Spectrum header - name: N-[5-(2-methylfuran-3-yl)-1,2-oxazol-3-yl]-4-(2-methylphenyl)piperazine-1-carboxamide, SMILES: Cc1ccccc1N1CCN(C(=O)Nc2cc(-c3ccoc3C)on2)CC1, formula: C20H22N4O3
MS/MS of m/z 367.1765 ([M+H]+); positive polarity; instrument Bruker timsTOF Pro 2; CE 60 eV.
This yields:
Large (above 30% of base peak): 119.0740 [C8H9N+] / 134.0975 [C9H12N+] / 135.0564 [C7H7N2O+] | Medium (5-30%): 69.9931 / 80.0501 [C5H6N+] / 91.0551 [C7H7+] / 92.0519 [C6H6N+] / 95.0497 / 108.0452 [C6H6NO+] / 109.0291 / 117.0581 [C8H7N+] / 118.0662 [C8H8N+] / 120.0452 [C7H6NO+] / 132.0819 [C9H10N+] / 136.0400 [C7H6NO2+] / 175.1239 [C11H15N2+] / 177.1399 [C11H17N2+] | Small (below 5%): 106.0658 [C7H8N+] / 107.0672 / 191.0459 [C9H7N2O3+]
CCS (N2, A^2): 186.4
